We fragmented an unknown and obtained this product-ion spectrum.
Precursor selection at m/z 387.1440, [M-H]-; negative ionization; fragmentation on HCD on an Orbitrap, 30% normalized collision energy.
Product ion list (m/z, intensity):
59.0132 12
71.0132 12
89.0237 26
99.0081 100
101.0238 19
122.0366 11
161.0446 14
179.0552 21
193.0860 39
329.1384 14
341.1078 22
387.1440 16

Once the [M-H]- adduct is accounted for, M = 387.1440 + 1.0073 = 388.1513 Da.
Accurate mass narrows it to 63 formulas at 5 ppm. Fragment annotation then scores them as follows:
C15H25N4O6P +0.3 ppm, 92%
C14H21FN6O6 +1.6 ppm, 92%
C21H24O7 -2.4 ppm, 92%
Tie-break: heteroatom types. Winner C21H24O7 (-2.4 ppm, RDBE 10); runner-up C15H25N4O6P needs more element kinds.
My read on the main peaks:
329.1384 C19H21O5-, loss of C2H2O2
193.0860 C11H13O3-, loss of C10H10O4
101.0238 C4H5O3-, loss of C17H18O4
99.0081 C4H3O3-, loss of C17H20O4
89.0237 C3H5O3-, loss of C18H18O4
Fragment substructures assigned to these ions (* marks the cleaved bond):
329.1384 *C(Cc1ccc(OC)c(OC)c1)C(*)(O)Cc1ccc(O)c(OC)c1
193.0860 *OCC(*)Cc1ccc(OC)c(OC)c1
101.0238 *C1COC(=O)C1(*)O
99.0081 *C1COC(=O)C1(*)O
We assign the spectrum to Trachelogenin, formula C21H24O7, SMILES C1(=O)OCC(Cc2ccc(OC)c(OC)c2)C1(O)Cc1ccc(O)c(OC)c1.
NPClassifier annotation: Shikimates and Phenylpropanoids; Lignans
Where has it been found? Ipomoea cairica, Trachelospermum axillare, Trachelospermum asiaticum, Saussurea salicifolia and others
